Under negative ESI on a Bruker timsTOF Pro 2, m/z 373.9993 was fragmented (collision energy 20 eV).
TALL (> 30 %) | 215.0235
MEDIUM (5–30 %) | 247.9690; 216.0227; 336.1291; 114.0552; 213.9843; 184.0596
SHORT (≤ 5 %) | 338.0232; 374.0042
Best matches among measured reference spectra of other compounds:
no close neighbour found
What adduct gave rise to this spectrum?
[M-H]-
Formula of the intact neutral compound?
C13H14Cl2F3NO2S
Annotated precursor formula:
C13H13Cl2F3NO2S-
What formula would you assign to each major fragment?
338.0232 C13H12ClF3NO2S-; 184.0596 C6H9F3NO2-; 114.0552 C5H8NO2-
What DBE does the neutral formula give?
5
Functional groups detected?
amide, alcohol, thioether, benzene ring, trifluoromethyl, aryl chloride
Which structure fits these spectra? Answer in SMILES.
C(CNC(=O)CSCc1ccc(Cl)cc1Cl)C(O)C(F)(F)F
